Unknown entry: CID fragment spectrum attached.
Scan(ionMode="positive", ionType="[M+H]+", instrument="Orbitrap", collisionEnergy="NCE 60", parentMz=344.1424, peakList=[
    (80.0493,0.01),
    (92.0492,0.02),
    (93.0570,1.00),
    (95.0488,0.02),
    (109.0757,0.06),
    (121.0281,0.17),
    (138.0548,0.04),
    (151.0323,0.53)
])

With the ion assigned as [M+H]+, the free molecule has mass 344.1424 - 1.0073 = 343.1351.
Mass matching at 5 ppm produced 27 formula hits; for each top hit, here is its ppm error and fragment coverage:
C17H23ClFNO3 +0.2 ppm, 97%
C18H21N3O2S -0.9 ppm, 100%
C15H22FN3O3S -4.3 ppm, 100%
Rather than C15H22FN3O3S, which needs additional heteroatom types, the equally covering C18H21N3O2S is selected (-0.9 ppm, RDBE 10).
Peak-by-peak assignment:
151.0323 C7H7N2S+, loss of C11H15NO2
138.0548 C7H8NO2+, loss of C11H14N2S
121.0281 C7H5O2+, loss of C11H17N3S
109.0757 C6H9N2+, loss of C12H13NO2S
93.0570 C6H7N+, loss of C12H15N2O2S
Identification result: N-(4-isobutoxybenzoyl)-N'-(3-pyridinylmethyl)thiourea (C18H21N3O2S) with SMILES CC(C)COc1ccc(C(=O)NC(=S)NCc2cccnc2)cc1.
